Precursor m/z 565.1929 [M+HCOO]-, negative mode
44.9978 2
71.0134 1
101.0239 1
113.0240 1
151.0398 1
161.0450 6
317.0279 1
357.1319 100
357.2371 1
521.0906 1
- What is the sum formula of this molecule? C26H32O11
- Which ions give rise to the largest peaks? 161.0450 C6H9O5-
- What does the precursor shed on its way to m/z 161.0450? C21H24O8
- Which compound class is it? Lignans, neolignans and related compounds > Lignan glycosides
- Which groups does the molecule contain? phenol, alcohol, methoxy, glycoside, benzene ring
- Inferred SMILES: COc1cc(C2OCC3C(c4ccc(OC5OC(CO)C(O)C(O)C5O)c(OC)c4)OCC23)ccc1O
- Compound: Symplocosin
- Taxa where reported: Cistanche tubulosa, Cistanche phelypaea and others
- Which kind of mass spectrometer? Orbitrap ID-X
- Collision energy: 20% (normalized)
